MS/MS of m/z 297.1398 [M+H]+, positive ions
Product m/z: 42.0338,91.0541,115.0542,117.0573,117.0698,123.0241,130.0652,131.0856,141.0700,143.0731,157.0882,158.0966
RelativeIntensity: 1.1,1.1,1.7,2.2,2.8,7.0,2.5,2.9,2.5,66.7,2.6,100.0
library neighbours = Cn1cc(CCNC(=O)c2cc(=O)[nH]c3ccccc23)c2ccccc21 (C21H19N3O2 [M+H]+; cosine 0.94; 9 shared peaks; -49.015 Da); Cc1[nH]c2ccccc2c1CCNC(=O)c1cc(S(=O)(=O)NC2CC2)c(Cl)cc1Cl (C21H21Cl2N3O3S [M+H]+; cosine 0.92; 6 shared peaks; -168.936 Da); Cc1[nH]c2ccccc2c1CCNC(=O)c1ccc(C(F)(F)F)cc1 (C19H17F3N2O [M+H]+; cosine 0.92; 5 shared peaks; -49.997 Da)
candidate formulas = C18H17FN2O (+0.1 ppm), C11H25N2O3PS (+0.6 ppm), C15H18F2N2O2 (-3.8 ppm); 12 CHNOPSFCl formulas within 5 ppm
formula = C18H17FN2O
precursor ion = C18H18FN2O+
smiles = Cc1[nH]c2ccccc2c1CCNC(=O)c1ccccc1F
instrument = Orbitrap ID-X
collision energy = NCE 60
